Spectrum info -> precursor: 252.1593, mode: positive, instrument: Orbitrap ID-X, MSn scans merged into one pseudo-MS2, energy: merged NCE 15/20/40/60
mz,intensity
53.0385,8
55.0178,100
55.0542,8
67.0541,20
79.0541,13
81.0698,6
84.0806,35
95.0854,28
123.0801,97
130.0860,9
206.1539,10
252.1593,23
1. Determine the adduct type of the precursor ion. [M+H]+
2. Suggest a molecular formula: C14H21NO3
3. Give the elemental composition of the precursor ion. C14H22NO3+
4. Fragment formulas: 206.1539 C13H20NO+, 130.0860 C6H12NO2+, 123.0801 C8H11O+, 95.0854 C7H11+, 84.0806 C5H10N+, 79.0541 C6H7+, 67.0541 C5H7+, 55.0178 C3H3O+
5. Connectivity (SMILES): C1CCC2(C1)CC2C(=O)NC1(C(=O)O)CCCC1
